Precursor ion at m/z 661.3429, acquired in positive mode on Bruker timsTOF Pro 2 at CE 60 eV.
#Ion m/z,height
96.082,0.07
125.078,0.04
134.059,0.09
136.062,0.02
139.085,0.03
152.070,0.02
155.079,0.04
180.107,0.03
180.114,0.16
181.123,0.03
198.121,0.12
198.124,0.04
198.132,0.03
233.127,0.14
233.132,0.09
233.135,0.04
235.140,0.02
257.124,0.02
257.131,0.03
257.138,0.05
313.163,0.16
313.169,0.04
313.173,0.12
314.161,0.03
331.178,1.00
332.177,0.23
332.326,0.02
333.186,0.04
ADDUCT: [2M+H]+
FORMULA: C17H22N4O3
GROUPS: amide, alcohol, pyridine, piperidine
SMILES: Cc1ccc(CC(=O)N2CCCC(O)(Cc3nc(C)no3)C2)cn1
